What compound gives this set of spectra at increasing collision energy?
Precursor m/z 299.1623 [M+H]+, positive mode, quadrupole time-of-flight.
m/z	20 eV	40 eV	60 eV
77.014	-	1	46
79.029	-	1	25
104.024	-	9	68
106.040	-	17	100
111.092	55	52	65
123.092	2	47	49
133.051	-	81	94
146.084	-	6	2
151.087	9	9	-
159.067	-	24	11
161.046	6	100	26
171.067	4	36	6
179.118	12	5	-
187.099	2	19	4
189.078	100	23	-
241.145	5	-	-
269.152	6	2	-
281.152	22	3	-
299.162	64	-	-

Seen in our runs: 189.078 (C9H9N4O+) tops the low-energy scan, 106.040 (C5H4N3+) tops the high-energy scan.
1. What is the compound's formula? C15H18N6O
2. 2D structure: Cc1nn(C)c(C)c1C1OCCC1Nc1cnc(C#N)cn1
